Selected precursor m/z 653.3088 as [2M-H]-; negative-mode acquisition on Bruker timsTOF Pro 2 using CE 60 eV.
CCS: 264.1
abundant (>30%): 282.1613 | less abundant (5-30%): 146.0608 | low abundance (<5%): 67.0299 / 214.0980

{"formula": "C18H21N3O3", "precursor_ion": "C36H41N6O6-", "smiles": "c1cc(NC(=O)c2ccnn2C2CCCC2)cc(C(C)C(=O)O)c1"}
